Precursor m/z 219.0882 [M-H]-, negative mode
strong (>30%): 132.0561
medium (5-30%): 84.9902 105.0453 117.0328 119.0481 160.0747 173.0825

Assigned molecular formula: C10H12N4O2. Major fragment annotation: 173.0825 C9H9N4-, 160.0747 C8H8N4-, 132.0561 C7H6N3-. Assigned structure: OC(=O)Cn1ccc(-c2cn(C)nc2C)n1. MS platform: Orbitrap ID-X. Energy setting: NCE 30%.
